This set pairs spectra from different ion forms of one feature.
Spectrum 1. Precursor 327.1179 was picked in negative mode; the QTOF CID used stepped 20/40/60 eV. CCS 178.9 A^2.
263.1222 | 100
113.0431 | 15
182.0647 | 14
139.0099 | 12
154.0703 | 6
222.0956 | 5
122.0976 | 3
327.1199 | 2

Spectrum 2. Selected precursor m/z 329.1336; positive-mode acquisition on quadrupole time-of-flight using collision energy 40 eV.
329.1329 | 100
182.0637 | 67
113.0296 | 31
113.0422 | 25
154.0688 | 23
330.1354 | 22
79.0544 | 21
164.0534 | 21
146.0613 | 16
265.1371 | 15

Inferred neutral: 328.1252 from 327.1179 as [M-H]-; 328.1263 from 329.1336 as [M+H]+
Formula	C15H21FN2O3S
Fragments	from the [M-H]- precursor, 263.1222 C14H19N2OS-; 222.0956 C12H16NOS-; 182.0647 C9H12NOS-; 139.0099 C6H5NOS-
Name	3-(fluoromethyl)-1-[2-methyl-4-(2-methylpropyl)-1,3-thiazole-5-carbonyl]pyrrolidine-3-carboxylic acid
Smiles	Cc1nc(CC(C)C)c(C(=O)N2CCC(CF)(C(=O)O)C2)s1
